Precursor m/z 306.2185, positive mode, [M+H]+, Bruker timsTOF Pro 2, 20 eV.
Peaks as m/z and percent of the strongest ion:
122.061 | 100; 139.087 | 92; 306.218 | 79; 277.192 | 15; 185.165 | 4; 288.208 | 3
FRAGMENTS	288.208 C17H26N3O+, 277.192 C16H25N2O2+, 185.165 C10H21N2O+, 139.087 C7H11N2O+, 122.061 C7H8NO+
FORMULA	C17H27N3O2
RDBE	6
GROUPS	amide, primary amine, pyridine
NAME	3-amino-2-cycloheptyl-N-[(5-methyl-2-oxo-1,2-dihydropyridin-3-yl)methyl]propanamide
SMILES	C(CN)(C(=O)NCc1cc(C)c[nH]c1=O)C1CCCCCC1
